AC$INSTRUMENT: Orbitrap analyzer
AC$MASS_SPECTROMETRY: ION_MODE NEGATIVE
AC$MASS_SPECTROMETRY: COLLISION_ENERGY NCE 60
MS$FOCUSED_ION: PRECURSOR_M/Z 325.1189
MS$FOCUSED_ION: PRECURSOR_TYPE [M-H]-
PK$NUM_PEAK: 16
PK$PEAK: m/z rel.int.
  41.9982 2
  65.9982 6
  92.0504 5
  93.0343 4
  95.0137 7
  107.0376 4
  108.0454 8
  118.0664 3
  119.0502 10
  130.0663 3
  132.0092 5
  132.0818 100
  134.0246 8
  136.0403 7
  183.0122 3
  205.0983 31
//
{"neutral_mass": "326.1267", "candidate_formulas": "C18H18N2O4 (-1.5 ppm), C9H20FN6O4P (-1.8 ppm), C18H21ClF2O (+3.9 ppm); 27 CHNOPSFCl formulas within 5 ppm", "formula": "C18H18N2O4", "fragments": "205.0983 C11H13N2O2-; 134.0246 C7H4NO2-; 132.0818 C9H10N-; 119.0502 C8H7O-; 108.0454 C6H6NO-", "smiles": "O=C(Nc1ccc2c(c1)OCO2)N1CCOC(c2ccccc2)C1"}
